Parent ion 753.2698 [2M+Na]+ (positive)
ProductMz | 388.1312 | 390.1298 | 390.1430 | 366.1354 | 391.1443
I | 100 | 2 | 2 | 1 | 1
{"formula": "C17H23N3O4S", "instrument": "Bruker timsTOF Pro 2", "collision_energy": "stepped 20/40/60 eV", "ccs": "272.9"}
